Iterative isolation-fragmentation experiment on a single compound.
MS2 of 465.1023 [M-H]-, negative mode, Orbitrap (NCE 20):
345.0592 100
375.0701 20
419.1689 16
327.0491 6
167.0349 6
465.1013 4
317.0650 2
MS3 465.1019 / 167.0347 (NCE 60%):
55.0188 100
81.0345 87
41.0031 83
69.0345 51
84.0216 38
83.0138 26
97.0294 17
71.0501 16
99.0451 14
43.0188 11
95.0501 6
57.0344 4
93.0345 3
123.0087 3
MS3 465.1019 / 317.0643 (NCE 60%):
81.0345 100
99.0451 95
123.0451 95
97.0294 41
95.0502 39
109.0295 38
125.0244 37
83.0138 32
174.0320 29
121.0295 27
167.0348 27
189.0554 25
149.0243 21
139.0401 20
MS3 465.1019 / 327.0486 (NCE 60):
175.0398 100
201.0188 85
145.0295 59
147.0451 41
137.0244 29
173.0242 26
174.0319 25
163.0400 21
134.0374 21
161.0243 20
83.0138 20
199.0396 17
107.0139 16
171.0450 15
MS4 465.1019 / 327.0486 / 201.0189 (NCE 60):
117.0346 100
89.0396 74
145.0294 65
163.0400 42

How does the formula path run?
C21H21O12-, minus C13H14O8 gives C8H7O4-
C21H21O12-, minus C5H8O5 gives C16H13O7-
C21H21O12-, minus C4H10O5 gives C17H11O7-, minus C6H6O3 gives C11H5O4-
Question: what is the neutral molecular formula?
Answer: C21H22O12
Question: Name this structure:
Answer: Ulmoside A
Question: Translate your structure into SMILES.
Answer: O=C1c2c(cc(O)c(C3OC(CO)C(O)C(O)C3O)c2O)OC(c2ccc(O)c(O)c2)C1O
